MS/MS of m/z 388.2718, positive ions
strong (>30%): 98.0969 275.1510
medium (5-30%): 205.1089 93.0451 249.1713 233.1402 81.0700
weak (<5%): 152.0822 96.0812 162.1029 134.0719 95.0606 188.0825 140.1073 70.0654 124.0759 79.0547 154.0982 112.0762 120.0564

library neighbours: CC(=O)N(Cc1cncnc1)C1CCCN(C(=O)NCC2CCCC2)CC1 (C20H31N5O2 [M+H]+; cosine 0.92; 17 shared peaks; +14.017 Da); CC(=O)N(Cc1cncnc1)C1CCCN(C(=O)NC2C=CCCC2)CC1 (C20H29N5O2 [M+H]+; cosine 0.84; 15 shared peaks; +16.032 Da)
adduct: [M+H]+
formula: C21H33N5O2
fragments: 275.1510 C14H19N4O2+, 249.1713 C13H21N4O+, 233.1402 C12H17N4O+, 205.1089 C10H13N4O+, 152.0822 C7H10N3O+, 98.0969 C6H12N+, 93.0451 C5H5N2+, 81.0700 C6H9+
groups: amide; urea; pyrimidine
smiles: CC(=O)N(Cc1cncnc1)C1CCCN(C(=O)NC2CCC(C)CC2)CC1
instrument: Bruker timsTOF Pro 2
collision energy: 40 eV
ccs: 202.1
